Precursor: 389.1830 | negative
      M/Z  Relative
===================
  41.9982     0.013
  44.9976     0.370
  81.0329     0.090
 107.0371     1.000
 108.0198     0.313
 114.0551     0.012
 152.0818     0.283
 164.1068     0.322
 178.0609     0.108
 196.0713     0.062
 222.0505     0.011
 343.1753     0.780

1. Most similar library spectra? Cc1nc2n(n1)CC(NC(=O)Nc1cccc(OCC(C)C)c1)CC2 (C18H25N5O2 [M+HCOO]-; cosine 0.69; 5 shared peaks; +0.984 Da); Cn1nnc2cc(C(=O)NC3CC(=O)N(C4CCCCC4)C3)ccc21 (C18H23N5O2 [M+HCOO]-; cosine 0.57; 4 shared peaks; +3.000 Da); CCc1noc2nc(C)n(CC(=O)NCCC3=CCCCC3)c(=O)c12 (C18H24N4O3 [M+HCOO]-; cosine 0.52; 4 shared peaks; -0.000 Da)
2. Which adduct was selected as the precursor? [M+HCOO]-
3. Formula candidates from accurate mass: C18H24N4O3 (-0.1 ppm), C11H24N10OS (-2.1 ppm), C15H25FN4O4 (-3.4 ppm); 24 CHNOPSFCl formulas within 5 ppm
4. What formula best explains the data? C18H24N4O3
5. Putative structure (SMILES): CCCCOc1ccc(NC(=O)Nc2cnn(C3CCOC3)c2)cc1
6. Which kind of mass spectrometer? Orbitrap ID-X, MSn scans merged into one pseudo-MS2
7. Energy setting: stepped or merged NCE 15/20/40/60
